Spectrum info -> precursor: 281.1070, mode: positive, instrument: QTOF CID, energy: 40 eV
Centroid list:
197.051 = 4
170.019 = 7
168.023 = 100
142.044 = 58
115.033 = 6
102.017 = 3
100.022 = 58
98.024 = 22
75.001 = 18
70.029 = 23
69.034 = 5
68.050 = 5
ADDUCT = [M+H]+
CANDIDATE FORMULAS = C20H12N2 (-1.2 ppm), C12H16N4O2S (+1.2 ppm), C9H14F6N2O (-4.7 ppm), C12H13FN4O3 (+9.1 ppm), C9H18Cl2N6 (+9.7 ppm); 29 CHNOPSFCl formulas within 10 ppm
FORMULA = C12H16N4O2S
RDBE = 7
SMILES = O=C(Nc1nc(C2CC2)ns1)N1CCC2(O)CC2C1
